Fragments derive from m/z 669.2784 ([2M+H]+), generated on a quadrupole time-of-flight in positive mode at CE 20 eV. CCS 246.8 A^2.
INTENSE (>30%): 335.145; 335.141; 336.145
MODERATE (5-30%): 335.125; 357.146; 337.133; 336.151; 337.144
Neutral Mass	334.1351
Formula	C17H22N2O3S
